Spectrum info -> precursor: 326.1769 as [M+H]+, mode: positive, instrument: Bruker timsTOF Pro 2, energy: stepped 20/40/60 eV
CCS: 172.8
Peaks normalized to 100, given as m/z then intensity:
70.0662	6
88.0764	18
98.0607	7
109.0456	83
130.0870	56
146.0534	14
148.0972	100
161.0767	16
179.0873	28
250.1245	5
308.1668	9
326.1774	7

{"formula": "C17H24FNO4", "smiles": "COC(=O)C(C(C)O)N(C)C(=O)CC(C)Cc1cccc(F)c1"}
